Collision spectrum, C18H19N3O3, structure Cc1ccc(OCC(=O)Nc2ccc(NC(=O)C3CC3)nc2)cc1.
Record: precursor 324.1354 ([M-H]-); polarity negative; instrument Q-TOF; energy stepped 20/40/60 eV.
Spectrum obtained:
107.0259 ... 111 | 107.0490 ... 738 | 161.0729 ... 93 | 173.0725 ... 120 | 177.0676 ... 406 | 266.1291 ... 1000 | 324.1342 ... 982
